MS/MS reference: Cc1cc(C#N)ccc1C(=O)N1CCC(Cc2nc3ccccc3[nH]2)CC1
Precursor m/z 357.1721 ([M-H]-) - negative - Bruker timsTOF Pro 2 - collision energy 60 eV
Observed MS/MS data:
# big peaks (>30%)
130.0535 170.0843
# mid-size peaks (5-30%)
116.0501 185.1068
# small peaks (<5%)
155.0625 197.1070
Collision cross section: 191.6
